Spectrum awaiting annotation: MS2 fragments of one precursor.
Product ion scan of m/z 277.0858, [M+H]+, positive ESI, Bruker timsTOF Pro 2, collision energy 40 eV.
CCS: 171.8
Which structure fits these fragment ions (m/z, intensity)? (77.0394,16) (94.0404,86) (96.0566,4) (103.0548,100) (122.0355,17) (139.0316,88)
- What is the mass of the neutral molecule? 276.0778
- The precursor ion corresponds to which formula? C13H14ClN4O+
- Fragmentation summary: 139.0316 C8H8Cl+, 122.0355 C5H4N3O+, 103.0548 C8H7+, 96.0566 C4H6N3+, 94.0404 C4H4N3+, 77.0394 C6H5+
- Which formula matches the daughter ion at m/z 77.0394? C6H5+
- What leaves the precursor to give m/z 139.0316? C5H6N4O
- Marker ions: 77.0394 = phenyl
- State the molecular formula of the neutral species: C13H13ClN4O
- Determine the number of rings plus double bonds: 9
- Groups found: amide; aniline nitrogen; benzene ring; aryl chloride
- In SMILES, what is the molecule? CC(NC(=O)c1nccnc1N)c1cccc(Cl)c1
